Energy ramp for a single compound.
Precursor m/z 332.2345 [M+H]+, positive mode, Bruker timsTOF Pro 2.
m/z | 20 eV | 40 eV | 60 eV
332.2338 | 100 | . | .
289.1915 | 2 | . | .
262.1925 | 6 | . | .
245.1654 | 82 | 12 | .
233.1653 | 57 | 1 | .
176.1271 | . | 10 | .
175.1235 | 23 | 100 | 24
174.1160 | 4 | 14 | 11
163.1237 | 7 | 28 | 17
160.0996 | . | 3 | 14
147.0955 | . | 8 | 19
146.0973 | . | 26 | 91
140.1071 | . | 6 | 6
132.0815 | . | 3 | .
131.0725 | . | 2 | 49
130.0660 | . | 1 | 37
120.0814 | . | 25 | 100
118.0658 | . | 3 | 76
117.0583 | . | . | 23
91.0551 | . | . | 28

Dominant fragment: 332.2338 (C19H30N3O2+) at low energy, 120.0814 (C8H10N+) at high energy.
1. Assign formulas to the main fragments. 245.1654 C15H21N2O+, 233.1653 C14H21N2O+, 175.1235 C11H15N2+, 174.1160 C11H14N2+, 163.1237 C10H15N2+, 160.0996 C10H12N2+, 146.0973 C10H12N+, 131.0725 C9H9N+
2. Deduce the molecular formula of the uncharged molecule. C19H29N3O2
3. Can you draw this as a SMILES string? CCCC(=O)NCc1ccccc1N1CCN(C(=O)CCC)CC1
